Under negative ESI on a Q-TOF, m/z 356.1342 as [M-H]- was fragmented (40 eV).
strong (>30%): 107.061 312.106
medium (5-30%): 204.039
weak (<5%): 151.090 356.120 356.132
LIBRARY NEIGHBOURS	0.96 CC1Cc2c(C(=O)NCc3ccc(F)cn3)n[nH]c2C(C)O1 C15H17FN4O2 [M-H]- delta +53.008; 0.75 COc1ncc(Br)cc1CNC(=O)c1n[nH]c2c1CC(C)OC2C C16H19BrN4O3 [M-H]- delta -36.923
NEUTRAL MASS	357.1413
CANDIDATE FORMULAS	C15H18F3N5O2 (+0.6 ppm), C16H23NO8 (-2.5 ppm), C12H19F4N5O3 (-2.6 ppm), C18H17F2N5O (+3.8 ppm), C15H21F2N5OS (-5.6 ppm); 64 CHNOPSFCl formulas within 10 ppm
FORMULA	C15H18F3N5O2
FRAGMENTS	312.106 C13H13F3N5O-; 204.039 C7H5F3N3O-; 107.061 C6H7N2-
SMILES	CC1Cc2c(C(=O)NCc3cc(C(F)(F)F)n(C)n3)n[nH]c2C(C)O1
